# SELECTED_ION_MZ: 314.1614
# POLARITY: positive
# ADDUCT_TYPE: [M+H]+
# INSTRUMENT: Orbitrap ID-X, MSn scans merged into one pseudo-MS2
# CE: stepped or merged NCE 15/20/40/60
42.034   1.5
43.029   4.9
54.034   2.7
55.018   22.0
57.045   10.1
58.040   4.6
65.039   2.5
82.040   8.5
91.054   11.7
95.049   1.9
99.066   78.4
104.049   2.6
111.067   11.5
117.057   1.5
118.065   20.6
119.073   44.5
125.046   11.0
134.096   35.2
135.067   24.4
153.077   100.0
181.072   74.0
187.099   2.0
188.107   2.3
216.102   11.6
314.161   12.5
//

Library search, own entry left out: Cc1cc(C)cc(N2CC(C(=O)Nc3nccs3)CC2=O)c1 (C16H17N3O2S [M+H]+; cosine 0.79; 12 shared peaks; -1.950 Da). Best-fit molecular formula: C16H19N5O2. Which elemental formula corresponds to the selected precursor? C16H20N5O2+. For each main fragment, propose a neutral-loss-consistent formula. 181.072 C7H9N4O2+, 153.077 C6H9N4O+, 99.066 C3H7N4+. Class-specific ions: 91.054 = benzyl/tropylium. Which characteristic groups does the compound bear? amide, lactam, benzene ring. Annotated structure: CCc1ccccc1N1CC(C(=O)Nc2n[nH]c(C)n2)CC1=O.
